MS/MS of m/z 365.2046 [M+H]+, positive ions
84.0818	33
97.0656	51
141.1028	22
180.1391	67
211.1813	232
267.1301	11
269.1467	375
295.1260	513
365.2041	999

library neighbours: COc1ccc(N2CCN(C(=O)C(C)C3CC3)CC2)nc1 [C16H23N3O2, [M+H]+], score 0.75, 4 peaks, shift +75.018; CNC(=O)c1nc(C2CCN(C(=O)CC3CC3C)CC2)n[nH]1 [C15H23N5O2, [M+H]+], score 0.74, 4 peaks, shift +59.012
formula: C20H26F2N2O2
precursor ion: C20H27F2N2O2+
diagnostic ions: 84.0818 = tetrahydropyridinium (piperidine type)
rdbe: 8
groups: amide, benzene ring, piperidine, aryl fluoride
name: N-[1-(2-cyclopropylpropanoyl)piperidin-3-yl]-2-(3,4-difluorophenyl)-N-methylacetamide
smiles: CC(C(=O)N1CCCC(N(C)C(=O)Cc2ccc(F)c(F)c2)C1)C1CC1
instrument: Bruker timsTOF Pro 2
collision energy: 20 eV
ccs: 186.5
